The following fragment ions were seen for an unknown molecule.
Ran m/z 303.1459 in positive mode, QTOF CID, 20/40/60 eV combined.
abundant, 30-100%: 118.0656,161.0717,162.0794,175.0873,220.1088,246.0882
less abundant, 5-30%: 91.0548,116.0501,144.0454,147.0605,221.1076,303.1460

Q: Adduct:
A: [M+H]+
Q: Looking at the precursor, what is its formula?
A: C15H19N4O3+
Q: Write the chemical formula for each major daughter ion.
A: 246.0882 C12H12N3O3+, 220.1088 C11H14N3O2+, 175.0873 C10H11N2O+
Q: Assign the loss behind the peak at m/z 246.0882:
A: C3H7N
Q: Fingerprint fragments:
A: 91.0548 = benzyl/tropylium
Q: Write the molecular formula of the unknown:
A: C15H18N4O3
Q: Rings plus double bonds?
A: 9
Q: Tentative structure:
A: CN1Cc2c(NCC(=O)NC(=O)NC3CC3)cccc2C1=O
